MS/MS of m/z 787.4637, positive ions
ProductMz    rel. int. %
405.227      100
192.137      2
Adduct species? [2M+Na]+
Formula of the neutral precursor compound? C22H30N4O2
Best-matching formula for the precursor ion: C44H60N8NaO4+
What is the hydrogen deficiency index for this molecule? 10
Structure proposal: Cc1nn(-c2ccccc2)cc1CNC(=O)N1CCCC(C2CCCCO2)C1
Which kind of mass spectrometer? Bruker timsTOF Pro 2
Collision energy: 60 eV
Collision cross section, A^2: 270.1
